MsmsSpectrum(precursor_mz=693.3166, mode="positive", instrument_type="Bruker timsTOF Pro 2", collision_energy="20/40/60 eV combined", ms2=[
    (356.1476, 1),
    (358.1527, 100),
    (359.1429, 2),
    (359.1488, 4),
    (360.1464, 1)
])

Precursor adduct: [2M+Na]+. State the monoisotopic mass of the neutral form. 335.1634. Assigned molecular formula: C20H21N3O2. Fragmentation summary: 358.1527 C20H21N3NaO2+.
